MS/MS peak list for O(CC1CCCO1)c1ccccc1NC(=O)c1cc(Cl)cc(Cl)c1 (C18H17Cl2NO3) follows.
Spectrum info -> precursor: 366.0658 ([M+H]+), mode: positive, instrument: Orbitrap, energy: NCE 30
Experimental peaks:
43.018:33 57.033:2 57.070:26 67.054:46 85.064:100 172.956:50 282.009:8
